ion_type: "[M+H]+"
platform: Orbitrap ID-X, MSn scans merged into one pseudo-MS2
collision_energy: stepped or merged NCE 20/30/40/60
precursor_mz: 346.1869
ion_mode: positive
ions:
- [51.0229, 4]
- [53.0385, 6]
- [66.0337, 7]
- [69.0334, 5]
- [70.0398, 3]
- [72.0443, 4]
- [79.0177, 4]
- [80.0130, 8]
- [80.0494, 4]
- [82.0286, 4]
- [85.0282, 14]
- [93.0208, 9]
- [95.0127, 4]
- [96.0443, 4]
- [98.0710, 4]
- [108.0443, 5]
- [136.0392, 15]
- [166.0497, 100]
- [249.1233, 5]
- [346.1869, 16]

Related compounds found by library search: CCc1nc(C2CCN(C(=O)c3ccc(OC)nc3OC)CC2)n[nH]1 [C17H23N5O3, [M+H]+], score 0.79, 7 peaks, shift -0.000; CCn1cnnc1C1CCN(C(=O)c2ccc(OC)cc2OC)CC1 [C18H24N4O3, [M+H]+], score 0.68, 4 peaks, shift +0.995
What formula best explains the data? C17H23N5O3
Give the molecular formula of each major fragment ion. 166.0497 C8H8NO3+; 136.0392 C7H6NO2+; 93.0208 C5H3NO+; 66.0337 C4H4N+; 53.0385 C4H5+
Rings/DBs: 9
Functional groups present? amide; methoxy; pyridine; piperidine
Molecular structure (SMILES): CCn1cnnc1C1CCCCN1C(=O)c1ccc(OC)nc1OC
Name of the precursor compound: 3-[2-(4-ETHYL-4H-1,2,4-TRIAZOL-3-YL)PIPERIDINE-1-CARBONYL]-2,6-DIMETHOXYPYRIDINE
